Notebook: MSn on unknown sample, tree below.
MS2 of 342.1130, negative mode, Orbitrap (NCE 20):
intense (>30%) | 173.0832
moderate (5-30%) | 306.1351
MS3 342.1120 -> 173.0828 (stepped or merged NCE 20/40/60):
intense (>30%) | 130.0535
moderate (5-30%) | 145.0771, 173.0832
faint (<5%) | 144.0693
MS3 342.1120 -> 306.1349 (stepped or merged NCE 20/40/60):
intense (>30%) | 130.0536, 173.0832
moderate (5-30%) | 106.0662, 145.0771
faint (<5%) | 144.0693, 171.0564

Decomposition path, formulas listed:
C17H17ClN5O- -(C8H8ClNO)-> C9H9N4-
C17H17ClN5O- -(ClH)-> C17H16N5O-
1. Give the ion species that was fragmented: [M+Cl]-
2. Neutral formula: C17H17N5O
3. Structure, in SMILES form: Cc1cn(-c2ccc(NC(=O)Nc3ccccc3C)cc2)nn1
4. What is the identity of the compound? DDX3-IN-1
